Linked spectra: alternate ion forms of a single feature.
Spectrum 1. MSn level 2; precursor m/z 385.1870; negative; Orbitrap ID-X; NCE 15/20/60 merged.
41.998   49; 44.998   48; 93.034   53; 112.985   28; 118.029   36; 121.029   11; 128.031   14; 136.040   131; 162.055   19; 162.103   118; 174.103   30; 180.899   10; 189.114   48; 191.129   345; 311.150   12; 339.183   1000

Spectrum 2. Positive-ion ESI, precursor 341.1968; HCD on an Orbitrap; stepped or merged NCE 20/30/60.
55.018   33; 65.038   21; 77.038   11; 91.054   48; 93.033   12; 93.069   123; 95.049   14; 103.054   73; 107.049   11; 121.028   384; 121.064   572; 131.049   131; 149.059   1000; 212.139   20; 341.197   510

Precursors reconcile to 340.1888 from 385.1870 as [M+HCOO]-, 340.1895 from 341.1968 as [M+H]+.
{"formula": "C19H24N4O2", "fragments": "from the [M+H]+ precursor, 149.059 C9H9O2+, 131.049 C9H7O+, 121.064 C8H9O+, 121.028 C7H5O2+, 93.069 C7H9+", "smiles": "C1CC(c2nc(C3CC3)n[nH]2)CCN1C(=O)c1ccccc1OCC", "name": "4-(5-CYCLOPROPYL-4H-1,2,4-TRIAZOL-3-YL)-1-(2-ETHOXYBENZOYL)PIPERIDINE"}
